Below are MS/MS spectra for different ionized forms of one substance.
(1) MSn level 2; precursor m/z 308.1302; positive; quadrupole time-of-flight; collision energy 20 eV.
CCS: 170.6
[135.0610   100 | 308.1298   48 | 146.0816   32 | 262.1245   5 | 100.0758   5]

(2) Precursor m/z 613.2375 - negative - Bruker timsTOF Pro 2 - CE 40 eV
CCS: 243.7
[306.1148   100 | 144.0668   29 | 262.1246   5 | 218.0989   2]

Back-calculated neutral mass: 307.1229 from 308.1302 as [M+H]+, 307.1224 from 613.2375 as [2M-H]-.
Question: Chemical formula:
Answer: C16H18FNO4
Question: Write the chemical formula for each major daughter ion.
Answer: from the [M+H]+ precursor, 262.1245 C15H17FNO2+, 146.0816 C6H12NO3+, 135.0610 C9H8F+, 100.0758 C5H10NO+
Question: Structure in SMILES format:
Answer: CC1CN(C(=O)C2CCc3cc(F)ccc32)CC(C(=O)O)O1
Question: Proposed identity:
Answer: rac-(2R,6R)-4-(5-fluoro-2,3-dihydro-1H-indene-1-carbonyl)-6-methylmorpholine-2-carboxylic acid
